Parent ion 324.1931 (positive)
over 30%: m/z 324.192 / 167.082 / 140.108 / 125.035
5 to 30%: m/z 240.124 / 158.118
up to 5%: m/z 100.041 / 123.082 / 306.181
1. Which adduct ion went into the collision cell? [M+H]+
2. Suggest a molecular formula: C16H25N3O4
3. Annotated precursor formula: C16H26N3O4+
4. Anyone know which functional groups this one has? carboxylic acid; amide; piperidine
5. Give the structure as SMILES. CC(C)c1noc(CCC(=O)N2CCCCC2CCC(=O)O)n1
6. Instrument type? Bruker timsTOF Pro 2
7. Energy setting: 20 eV
8. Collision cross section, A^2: 257.8
